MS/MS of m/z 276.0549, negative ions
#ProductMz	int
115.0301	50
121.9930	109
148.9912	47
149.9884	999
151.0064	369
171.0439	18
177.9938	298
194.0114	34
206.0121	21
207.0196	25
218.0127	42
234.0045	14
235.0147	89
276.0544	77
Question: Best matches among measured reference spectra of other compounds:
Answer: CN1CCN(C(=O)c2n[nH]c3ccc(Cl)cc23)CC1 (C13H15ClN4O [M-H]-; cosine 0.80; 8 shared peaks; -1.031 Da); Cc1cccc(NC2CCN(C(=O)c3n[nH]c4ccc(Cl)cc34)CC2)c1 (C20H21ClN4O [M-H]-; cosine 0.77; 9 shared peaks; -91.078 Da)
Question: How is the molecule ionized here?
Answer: [M-H]-
Question: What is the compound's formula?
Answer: C13H12ClN3O2
Question: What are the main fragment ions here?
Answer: 235.0147 C10H6ClN3O2-; 177.9938 C8H3ClN2O-; 151.0064 C7H4ClN2-; 148.9912 C7H2ClN2-; 115.0301 C7H3N2-
Question: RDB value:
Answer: 9
Question: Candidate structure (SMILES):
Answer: O=C(c1n[nH]c2ccc(Cl)cc12)N1C2COCC1C2
Question: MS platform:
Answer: Bruker timsTOF Pro 2
Question: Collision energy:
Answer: 40 eV
Question: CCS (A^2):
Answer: 160.7
